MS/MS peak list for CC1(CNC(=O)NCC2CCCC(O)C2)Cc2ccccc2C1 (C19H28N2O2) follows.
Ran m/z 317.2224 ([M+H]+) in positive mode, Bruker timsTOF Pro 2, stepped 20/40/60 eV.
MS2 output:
big peaks	317.2231 [C19H29N2O2+]; 299.2126 [C19H27N2O+]; 95.0861 [C7H11+]
mid-size peaks	162.1286 [C11H16N+]; 145.1019 [C11H13+]; 143.0863 [C11H11+]; 130.1232 [C7H16NO+]; 117.0704 [C9H9+]; 112.1127 [C7H14N+]; 91.0549 [C7H7+]
small peaks	130.0783 [C10H10+]; 128.0629 [C10H8+]; 115.0551 [C9H7+]; 105.0705 [C8H9+]; 93.0707 [C7H9+]; 67.0554 [C5H7+]
